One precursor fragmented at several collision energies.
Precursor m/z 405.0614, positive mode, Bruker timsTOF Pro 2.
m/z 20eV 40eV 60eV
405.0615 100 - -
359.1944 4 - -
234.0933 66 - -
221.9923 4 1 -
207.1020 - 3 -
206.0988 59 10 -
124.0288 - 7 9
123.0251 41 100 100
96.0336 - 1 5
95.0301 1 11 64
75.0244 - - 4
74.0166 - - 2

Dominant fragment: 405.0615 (C19H19BrFN2O2+) at low energy, 123.0251 (C7H4FO+) at high energy.
Question: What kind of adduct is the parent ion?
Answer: [M+H]+
Question: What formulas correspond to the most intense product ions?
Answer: 234.0933 C13H13FNO2+, 206.0988 C12H13FNO+, 123.0251 C7H4FO+, 95.0301 C6H4F+
Question: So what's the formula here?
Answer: C19H18BrFN2O2
Question: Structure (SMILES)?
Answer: O=C(Nc1ccc(Br)cc1)C1CCN(C(=O)c2ccc(F)cc2)CC1
